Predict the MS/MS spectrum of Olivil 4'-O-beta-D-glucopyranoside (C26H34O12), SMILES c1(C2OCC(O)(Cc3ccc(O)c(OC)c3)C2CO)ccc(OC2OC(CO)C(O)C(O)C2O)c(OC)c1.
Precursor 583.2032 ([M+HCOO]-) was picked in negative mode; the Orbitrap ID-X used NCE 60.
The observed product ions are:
122.0370 30 C7H6O2-
146.0370 100 C9H6O2-
161.0604 38 C10H9O2-
164.0475 75 C9H8O3-
176.0473 41 C10H8O3-
179.0709 53 C10H11O3-
180.0423 52 C9H8O4-
191.0708 37 C11H11O3-
